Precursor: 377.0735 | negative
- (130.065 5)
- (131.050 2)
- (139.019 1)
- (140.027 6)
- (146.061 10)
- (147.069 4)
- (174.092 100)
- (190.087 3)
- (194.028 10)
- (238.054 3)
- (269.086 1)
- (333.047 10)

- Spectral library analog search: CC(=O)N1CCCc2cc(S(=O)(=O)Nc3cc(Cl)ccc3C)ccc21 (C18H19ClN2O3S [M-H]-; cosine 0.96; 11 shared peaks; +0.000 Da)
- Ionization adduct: [M-H]-
- Possible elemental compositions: C9H12F6N8S (-0.5 ppm), C18H19ClN2O3S (+0.8 ppm), C16H15FN4O4S (+2.6 ppm), C12H15FN4O9 (-4.0 ppm), C12H17F2N6O2PS (-8.4 ppm); 167 CHNOPSFCl formulas within 10 ppm
- Which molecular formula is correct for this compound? C18H19ClN2O3S
- Formula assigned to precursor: C18H18ClN2O3S-
- Which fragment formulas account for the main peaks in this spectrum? 333.047 C16H14ClN2O2S-, 194.028 C9H8NO2S-, 174.092 C11H12NO-, 146.061 C9H8NO-, 140.027 C7H7ClN-, 130.065 C9H8N-
- Predicted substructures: amide; aniline nitrogen; sulfonamide; benzene ring; aryl chloride
- Elucidated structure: CC(=O)N1CCCc2cc(S(=O)(=O)Nc3cccc(Cl)c3C)ccc21
- Instrument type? Bruker timsTOF Pro 2
- Which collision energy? 60 eV
- Collision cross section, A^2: 188.6
